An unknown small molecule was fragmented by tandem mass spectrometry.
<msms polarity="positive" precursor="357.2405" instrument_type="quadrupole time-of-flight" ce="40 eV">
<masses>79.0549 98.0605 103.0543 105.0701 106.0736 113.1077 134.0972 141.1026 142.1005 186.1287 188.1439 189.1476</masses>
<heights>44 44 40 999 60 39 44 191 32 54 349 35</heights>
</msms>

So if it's [M+H]+, the molecule itself is 357.2405 - 1.0073 = 356.2332 Da.
10 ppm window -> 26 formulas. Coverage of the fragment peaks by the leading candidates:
C16H29FN6O2 -1.1 ppm, 96%
C19H28N6O +2.1 ppm, 98%
C17H33N4O2P -2.5 ppm, 96%
C16H32N6OS -7.3 ppm, 96%
With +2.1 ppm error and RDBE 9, C19H28N6O fits the fragments better than the alternatives.
Observed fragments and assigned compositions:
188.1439 C13H18N+, loss of C6H11N5O
186.1287 C13H16N+, loss of C6H13N5O
141.1026 C7H13N2O+, loss of C12H16N4
134.0972 C9H12N+, loss of C10H17N5O
105.0701 C8H9+, loss of C11H20N6O
98.0605 C5H8NO+, loss of C14H21N5
79.0549 C6H7+, loss of C13H22N6O
Q: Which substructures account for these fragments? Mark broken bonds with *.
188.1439 *C1CCN(CCc2ccccc2)CC1
186.1287 *C1CCN(CCc2ccccc2)CC1
105.0701 *CCc1ccccc1
79.0549 *c1ccccc1
Spectrum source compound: C(=O)(Cn1nnnc1C(C)C)NC1CCN(CCc2ccccc2)CC1, C19H28N6O.
Caveat: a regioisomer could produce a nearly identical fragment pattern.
